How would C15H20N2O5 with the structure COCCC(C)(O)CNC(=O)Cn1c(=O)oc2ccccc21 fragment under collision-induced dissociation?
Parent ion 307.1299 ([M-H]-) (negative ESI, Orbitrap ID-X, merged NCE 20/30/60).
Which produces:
peaks = [(41.998, 60), (92.050, 64), (118.029, 106), (120.045, 893), (134.024, 73), (145.040, 28), (148.040, 999), (158.081, 85), (161.071, 120), (191.045, 21), (307.129, 520)]
